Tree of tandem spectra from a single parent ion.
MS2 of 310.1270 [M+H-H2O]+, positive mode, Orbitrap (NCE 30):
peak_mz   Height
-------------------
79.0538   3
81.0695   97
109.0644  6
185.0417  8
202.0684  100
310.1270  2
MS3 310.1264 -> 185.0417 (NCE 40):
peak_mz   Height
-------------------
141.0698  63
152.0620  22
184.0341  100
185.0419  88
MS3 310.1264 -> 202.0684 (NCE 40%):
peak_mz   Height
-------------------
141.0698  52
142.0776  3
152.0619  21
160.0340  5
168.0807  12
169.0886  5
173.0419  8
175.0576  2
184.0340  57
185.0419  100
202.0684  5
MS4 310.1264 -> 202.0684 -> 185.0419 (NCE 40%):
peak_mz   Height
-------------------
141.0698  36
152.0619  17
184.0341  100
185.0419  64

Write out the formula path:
C19H20NOS+ -(C7H11NO)-> C12H9S+
C19H20NOS+ -(C7H8O)-> C12H12NS+ -(H3N)-> C12H9S+
Deduce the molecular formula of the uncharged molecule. C19H21NO2S
Proposed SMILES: O=C(NCC(O)c1ccc(-c2cccs2)cc1)C1CC=CCC1
